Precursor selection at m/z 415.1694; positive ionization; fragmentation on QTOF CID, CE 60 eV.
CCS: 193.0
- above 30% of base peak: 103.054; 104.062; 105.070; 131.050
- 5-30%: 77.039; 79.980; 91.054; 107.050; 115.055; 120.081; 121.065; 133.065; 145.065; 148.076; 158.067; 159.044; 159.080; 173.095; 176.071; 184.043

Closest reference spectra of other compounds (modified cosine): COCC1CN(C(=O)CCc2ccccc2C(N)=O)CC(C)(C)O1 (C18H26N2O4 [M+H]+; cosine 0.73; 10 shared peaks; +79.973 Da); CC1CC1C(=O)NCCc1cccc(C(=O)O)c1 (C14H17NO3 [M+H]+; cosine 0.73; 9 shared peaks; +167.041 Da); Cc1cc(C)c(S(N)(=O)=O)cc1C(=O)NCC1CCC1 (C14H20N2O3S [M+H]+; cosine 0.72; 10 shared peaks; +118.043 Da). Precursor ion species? [M+H]+. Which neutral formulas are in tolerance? C30H22O2 (+0.3 ppm), C22H26N2O4S (+1.9 ppm), C26H18N6 (+6.8 ppm), C16H31O10P (-8.1 ppm), C12H28ClN8O4P (-9.3 ppm); 155 CHNOPSFCl formulas within 10 ppm. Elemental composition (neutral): C22H26N2O4S. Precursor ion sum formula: C22H27N2O4S+. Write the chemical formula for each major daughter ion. 131.050 C9H7O+; 105.070 C8H9+; 104.062 C8H8+; 103.054 C8H7+; 77.039 C6H5+. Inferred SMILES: CC(NC(=O)C1CC12CC(C)(C)Oc1ccccc12)c1cccc(S(N)(=O)=O)c1.
